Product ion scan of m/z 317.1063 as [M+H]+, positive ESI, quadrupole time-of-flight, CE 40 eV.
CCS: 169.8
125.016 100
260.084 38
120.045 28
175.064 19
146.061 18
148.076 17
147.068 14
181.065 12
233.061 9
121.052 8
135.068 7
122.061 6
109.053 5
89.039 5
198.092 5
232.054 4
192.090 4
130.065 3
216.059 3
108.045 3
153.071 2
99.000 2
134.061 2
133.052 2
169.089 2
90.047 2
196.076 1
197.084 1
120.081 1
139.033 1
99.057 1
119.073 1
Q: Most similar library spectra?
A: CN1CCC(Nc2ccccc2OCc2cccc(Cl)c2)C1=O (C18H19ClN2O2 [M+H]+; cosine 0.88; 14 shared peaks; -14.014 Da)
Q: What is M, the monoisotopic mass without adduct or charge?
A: 316.0979
Q: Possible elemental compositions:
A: C23H12N2 (-3.2 ppm), C17H17ClN2O2 (+3.7 ppm), C11H16N4O7 (-9.1 ppm); 58 CHNOPSFCl formulas within 10 ppm
Q: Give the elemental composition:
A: C17H17ClN2O2
Q: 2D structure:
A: O=C1NCCC1Nc1ccccc1OCc1cccc(Cl)c1
